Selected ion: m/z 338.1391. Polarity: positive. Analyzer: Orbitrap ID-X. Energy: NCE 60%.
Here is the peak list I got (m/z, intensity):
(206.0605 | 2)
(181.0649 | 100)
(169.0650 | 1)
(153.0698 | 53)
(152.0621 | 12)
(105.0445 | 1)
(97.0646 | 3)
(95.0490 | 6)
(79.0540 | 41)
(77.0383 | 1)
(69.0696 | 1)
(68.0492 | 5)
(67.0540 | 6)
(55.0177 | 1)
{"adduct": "[M+H]+", "neutral_mass": "337.1314", "precursor_ion": "C20H20NO4+", "fragments": "181.0649 C13H9O+, 153.0698 C12H9+, 152.0621 C12H8+, 95.0490 C6H7O+, 79.0540 C6H7+", "formula": "C20H19NO4", "rdbe": "12", "groups": "carboxylic acid; amide; benzene ring", "smiles": "O=C(O)c1ccccc1-c1ccccc1C(=O)NC1CC2CCC1O2"}
